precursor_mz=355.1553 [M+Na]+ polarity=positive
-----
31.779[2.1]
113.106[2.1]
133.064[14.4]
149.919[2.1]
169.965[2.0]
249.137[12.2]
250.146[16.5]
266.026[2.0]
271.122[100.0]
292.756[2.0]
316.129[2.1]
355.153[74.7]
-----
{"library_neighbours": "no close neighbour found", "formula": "C17H21FN4O2", "fragments": "271.122 C14H17FN2NaO+; 133.064 C9H9O+", "smiles": "Cc1noc(C2CN(C(=O)c3cc(C)c(F)c(C)c3)CCN2C)n1", "instrument": "Bruker timsTOF Pro 2", "collision_energy": "20/40/60 eV combined", "ccs": "186.4"}
